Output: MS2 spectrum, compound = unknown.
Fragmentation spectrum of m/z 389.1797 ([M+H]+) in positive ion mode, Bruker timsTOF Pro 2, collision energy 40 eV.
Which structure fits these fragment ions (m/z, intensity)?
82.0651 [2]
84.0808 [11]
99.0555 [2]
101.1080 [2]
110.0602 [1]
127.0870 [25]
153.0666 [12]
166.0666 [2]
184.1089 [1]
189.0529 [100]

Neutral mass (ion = [M+H]+): 389.1797 - 1.0073 = 388.1724 Da.
Elemental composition C17H23F3N4O3 (+0.5 ppm, RDBE 7), picked from 100 formulas within 10 ppm.
Here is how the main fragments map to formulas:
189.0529 C9H8F3O+, loss of C8H16N4O2
127.0870 C6H11N2O+, loss of C11H13F3N2O2
84.0808 C5H10N+, loss of C12H14F3N3O3; tetrahydropyridinium (piperidine type)
Substructures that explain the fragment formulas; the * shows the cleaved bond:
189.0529 *Cc1ccc(OC)cc1C(F)(F)F
84.0808 *C1CCN(*)CC1
Everything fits N-{[4-methoxy-2-(trifluoromethyl)phenyl]methyl}-4-[(methylcarbamoyl)amino]piperidine-1-carboxamide, C17H23F3N4O3, SMILES CNC(=O)NC1CCN(C(=O)NCc2ccc(OC)cc2C(F)(F)F)CC1.
Remember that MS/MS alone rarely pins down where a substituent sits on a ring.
